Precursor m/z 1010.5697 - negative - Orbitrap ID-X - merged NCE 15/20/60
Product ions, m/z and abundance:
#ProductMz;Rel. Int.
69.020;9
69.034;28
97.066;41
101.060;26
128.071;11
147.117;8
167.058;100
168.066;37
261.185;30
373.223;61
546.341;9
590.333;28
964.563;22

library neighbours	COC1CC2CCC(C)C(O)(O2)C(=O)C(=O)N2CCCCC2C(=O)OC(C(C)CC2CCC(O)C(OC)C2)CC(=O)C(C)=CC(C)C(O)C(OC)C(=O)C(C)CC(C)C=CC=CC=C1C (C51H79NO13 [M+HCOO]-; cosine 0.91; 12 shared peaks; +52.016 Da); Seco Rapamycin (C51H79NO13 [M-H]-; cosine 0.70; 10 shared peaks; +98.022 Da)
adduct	[M+HCOO]-
neutral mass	965.5725
formula	C52H79N5O12
fragments	964.563 C52H78N5O12-; 69.020 CHN4-
groups	lactone, lactam, ketone, alcohol, methoxy, piperidine
smiles	COC1CC2CCC(C)C(O)(O2)C(=O)C(=O)N2CCCCC2C(=O)OC(C(C)CC2CCC(n3ncnn3)C(OC)C2)CC(=O)C(C)C=C(C)C(O)C(OC)C(=O)C(C)CC(C)C=CC=CC=C1C
name	42-(2-Tetrazolyl)rapamycin
